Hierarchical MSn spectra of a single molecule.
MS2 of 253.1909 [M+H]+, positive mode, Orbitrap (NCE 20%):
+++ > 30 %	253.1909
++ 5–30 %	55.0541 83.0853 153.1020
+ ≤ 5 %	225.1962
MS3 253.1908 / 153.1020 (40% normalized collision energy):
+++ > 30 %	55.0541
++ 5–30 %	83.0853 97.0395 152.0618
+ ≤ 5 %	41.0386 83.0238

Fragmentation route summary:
C14H25N2O2+, minus C6H12O gives C8H13N2O+
1. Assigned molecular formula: C14H24N2O2
2. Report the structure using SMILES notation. CC(C)CC1COC(C2=NC(CC(C)C)CO2)=N1
3. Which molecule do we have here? (4R,4'R)-4,4'-Diisobutyl-4,4',5,5'-tetrahydro-2,2'-bioxazole
